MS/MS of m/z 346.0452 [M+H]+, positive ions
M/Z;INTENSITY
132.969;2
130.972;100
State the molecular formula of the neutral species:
C13H16ClN3O2S2
Any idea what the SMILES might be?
Cn1cc(C2CS(=O)(=O)CCN2Cc2sccc2Cl)cn1
Compound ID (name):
4-[(3-chlorothiophen-2-yl)methyl]-3-(1-methyl-1H-pyrazol-4-yl)-1lambda6-thiomorpholine-1,1-dione
Which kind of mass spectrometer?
Bruker timsTOF Pro 2
Energy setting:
40 eV
CCS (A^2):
174.8
